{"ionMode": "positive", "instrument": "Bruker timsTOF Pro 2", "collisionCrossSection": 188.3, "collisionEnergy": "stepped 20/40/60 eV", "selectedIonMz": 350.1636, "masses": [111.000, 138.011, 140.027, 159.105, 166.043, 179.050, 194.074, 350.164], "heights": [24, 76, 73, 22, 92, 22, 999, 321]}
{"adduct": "[M+H]+", "formula": "C18H24ClN3O2", "groups": "imide; tertiary amine; aniline nitrogen; benzene ring; piperidine; aryl chloride", "smiles": "C1CN(c2ccc(Cl)cc2)CCC1N(C)CCN1C(=O)CCC1=O"}
